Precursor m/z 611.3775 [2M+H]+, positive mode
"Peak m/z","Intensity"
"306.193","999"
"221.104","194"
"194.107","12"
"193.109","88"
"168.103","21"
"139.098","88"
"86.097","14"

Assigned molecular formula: C15H23N5O2
Exercise: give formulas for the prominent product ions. 306.193 C15H24N5O2+, 221.104 C10H13N4O2+, 139.098 C6H11N4+
Anyone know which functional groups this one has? amide; lactam
Structure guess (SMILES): CC(C)CN1CC(C(=O)N2CC(C)Cn3ncnc32)CC1=O
Which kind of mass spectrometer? Bruker timsTOF Pro 2
Which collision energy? 40 eV
Collision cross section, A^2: 254.1
